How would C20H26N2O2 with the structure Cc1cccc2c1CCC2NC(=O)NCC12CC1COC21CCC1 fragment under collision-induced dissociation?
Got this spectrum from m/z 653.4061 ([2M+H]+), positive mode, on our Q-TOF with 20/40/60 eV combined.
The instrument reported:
**+ (<5%)** 125.0966 154.1233 179.1186
**++ (5-30%)** 119.0860 131.0861 136.1127 197.1291
**+++ (>30%)** 327.2082
